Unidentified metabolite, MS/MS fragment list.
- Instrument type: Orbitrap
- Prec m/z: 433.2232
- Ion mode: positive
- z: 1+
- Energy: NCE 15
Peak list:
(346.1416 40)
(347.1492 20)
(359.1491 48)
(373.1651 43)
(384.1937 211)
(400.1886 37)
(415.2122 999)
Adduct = [M+H]+
Precursor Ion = C24H33O7+
Formula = C24H32O7
Smiles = COc1cc2c(c(OC)c1OC)-c1c(cc(OC)c(OC)c1OC)CC(C)(O)C(C)C2
Name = Schisandrin
Main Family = Schisandraceae
